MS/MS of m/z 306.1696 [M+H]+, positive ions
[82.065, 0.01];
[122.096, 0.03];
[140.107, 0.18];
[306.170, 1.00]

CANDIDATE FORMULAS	C17H23NO4 (-1.3 ppm), C12H24ClN5O2 (+1.5 ppm), C12H23F4NO3 (+3.0 ppm), C18H24FNS (+3.2 ppm); 9 CHNOPSFCl formulas within 5 ppm
FORMULA	C17H23NO4
CLASS	Alkaloids and derivatives > Tropane alkaloids
NP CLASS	Alkaloids > Ornithine alkaloids
SMILES	C12CC(OC(=O)C(CO)c3ccccc3)CC(CC1O)N2C
NAME	anisodamine
REPORTED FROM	Hyoscyamus albus, Anisodus tanguticus, Duboisia myoporoides, among others
INSTRUMENT	Orbitrap ID-X
COLLISION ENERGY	20% (normalized)
